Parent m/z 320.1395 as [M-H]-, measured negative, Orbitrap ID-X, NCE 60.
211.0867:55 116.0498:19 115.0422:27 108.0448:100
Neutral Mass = 321.1477
Candidate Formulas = C11H23N5O4S (-0.9 ppm), C19H19N3O2 (-3.0 ppm), C12H24FN5S2 (+3.3 ppm), C13H24ClF4NO (-4.6 ppm); 17 CHNOPSFCl formulas within 5 ppm
Formula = C19H19N3O2
Smiles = Cc1ccc(OC2CCN(C(=O)c3ccc4cc[nH]c4c3)C2)nc1
